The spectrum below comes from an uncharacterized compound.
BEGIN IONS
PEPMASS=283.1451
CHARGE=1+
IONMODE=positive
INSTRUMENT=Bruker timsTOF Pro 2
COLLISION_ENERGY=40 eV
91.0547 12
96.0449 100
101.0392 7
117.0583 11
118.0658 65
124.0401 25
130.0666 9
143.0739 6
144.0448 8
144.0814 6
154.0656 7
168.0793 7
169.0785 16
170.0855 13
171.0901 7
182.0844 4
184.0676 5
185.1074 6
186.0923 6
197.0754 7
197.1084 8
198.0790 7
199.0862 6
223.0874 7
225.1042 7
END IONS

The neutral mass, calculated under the [M+H]+ assumption, is 283.1451 - 1.0073 = 282.1378 Da.
There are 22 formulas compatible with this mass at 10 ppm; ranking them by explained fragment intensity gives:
C17H18N2O2 +3.5 ppm, 93%
C10H15FN8O +9.0 ppm, 91%
C12H19ClN6 +6.6 ppm, 81%
Preferred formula C17H18N2O2 -- +3.5 ppm, RDBE 10, strongest fragment support.
Annotated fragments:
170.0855 C11H10N2+, loss of C6H9O2
169.0785 C11H9N2+, loss of C6H10O2
124.0401 C6H6NO2+, loss of C11H13N
118.0658 C8H8N+, loss of C9H11NO2
96.0449 C5H6NO+, loss of C12H13NO
The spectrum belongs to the C17H18N2O2 compound C#Cc1cccc(N(C(=O)Cc2cc(C)on2)C(C)C)c1.
